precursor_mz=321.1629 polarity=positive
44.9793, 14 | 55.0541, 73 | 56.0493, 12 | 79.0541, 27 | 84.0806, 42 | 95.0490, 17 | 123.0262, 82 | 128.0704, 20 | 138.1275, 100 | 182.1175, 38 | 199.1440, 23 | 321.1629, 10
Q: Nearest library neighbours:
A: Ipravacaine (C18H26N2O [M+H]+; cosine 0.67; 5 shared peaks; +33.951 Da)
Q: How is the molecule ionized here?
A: [M+H]+
Q: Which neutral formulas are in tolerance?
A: C16H26ClFO3 (+0.5 ppm), C17H24N2O2S (-0.7 ppm), C12H25ClN6S (+2.0 ppm), C17H21F5 (-2.2 ppm); 15 CHNOPSFCl formulas within 5 ppm
Q: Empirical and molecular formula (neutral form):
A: C17H24N2O2S
Q: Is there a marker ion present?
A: 84.0806 = tetrahydropyridinium (piperidine type)
Q: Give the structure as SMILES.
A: O=C(NC1CC1c1ccsc1)N1CCC(OC2CCC2)CC1
Q: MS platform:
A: Orbitrap ID-X, MSn scans merged into one pseudo-MS2
Q: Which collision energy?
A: NCE 15/20/30/40/60 merged
